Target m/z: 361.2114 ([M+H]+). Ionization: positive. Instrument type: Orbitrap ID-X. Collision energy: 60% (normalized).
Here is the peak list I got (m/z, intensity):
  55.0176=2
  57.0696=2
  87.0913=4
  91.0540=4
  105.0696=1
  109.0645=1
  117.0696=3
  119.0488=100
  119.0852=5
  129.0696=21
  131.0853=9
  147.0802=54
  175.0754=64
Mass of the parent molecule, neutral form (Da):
360.2049
Elemental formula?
C20H28N2O4
What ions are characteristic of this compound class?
57.0696 = butyl cation
Give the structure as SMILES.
O=C(OC(C)(C)C)N1CCN(C(=O)CCC(=O)c2ccc(C)cc2)CC1
